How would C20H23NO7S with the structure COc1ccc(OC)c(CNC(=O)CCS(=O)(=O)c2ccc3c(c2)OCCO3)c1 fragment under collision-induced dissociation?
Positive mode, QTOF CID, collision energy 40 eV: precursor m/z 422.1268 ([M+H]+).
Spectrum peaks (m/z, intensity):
#Mass	abundance	assignment
77.039	0.05	C6H5+
91.054	0.13	C7H7+
121.065	0.77	C8H9O+
123.081	0.17	C8H11O+
151.076	1.00	C9H11O2+
183.012	0.13	C8H7O3S+
CCS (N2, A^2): 202.6
